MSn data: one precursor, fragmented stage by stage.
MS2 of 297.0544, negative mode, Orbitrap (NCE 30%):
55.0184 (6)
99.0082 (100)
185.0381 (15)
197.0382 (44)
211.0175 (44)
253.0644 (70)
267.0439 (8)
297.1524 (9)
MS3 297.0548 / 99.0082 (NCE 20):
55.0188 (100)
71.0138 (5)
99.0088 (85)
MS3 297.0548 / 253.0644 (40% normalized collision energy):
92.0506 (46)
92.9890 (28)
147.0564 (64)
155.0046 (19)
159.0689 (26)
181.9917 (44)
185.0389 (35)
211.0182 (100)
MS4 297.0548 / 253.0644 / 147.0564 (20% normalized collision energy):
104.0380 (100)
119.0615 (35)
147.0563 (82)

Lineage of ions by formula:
C12H13N2O5S-, minus C8H10N2O2S gives C4H3O3-
C12H13N2O5S-, minus CO2 gives C11H13N2O3S-
What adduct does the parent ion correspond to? [M-H]-. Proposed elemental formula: C12H14N2O5S. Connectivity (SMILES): CNS(=O)(=O)c1ccc(N2CC(C(=O)O)CC2=O)cc1.
